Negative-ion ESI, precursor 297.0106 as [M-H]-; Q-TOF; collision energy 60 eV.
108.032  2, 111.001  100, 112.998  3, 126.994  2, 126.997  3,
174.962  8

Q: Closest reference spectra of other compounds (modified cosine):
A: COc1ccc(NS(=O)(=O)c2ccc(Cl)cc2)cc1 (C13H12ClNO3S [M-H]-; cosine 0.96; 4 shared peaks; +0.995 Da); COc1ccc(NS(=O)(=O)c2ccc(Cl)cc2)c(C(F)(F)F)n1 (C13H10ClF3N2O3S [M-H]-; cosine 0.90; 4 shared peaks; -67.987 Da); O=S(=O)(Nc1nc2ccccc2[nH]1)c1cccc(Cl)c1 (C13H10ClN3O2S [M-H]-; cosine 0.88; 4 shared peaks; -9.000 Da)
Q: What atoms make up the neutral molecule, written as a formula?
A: C12H11ClN2O3S
Q: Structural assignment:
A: COc1ccc(NS(=O)(=O)c2ccc(Cl)cc2)cn1
